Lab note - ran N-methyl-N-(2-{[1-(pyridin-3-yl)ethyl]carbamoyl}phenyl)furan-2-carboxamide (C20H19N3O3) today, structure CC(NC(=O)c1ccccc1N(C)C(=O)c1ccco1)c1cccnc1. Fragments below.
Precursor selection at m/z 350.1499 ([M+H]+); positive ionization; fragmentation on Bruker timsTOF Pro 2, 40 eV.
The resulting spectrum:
95.0137(0.94) C5H3O2+
106.0660(0.08) C7H8N+
108.0452(0.06) C6H6NO+
144.0814(0.06) C10H10N+
172.0766(0.05) C11H10NO+
200.0711(0.04) C12H10NO2+
228.0661(1.00) C13H10NO3+
CCS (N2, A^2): 173.7
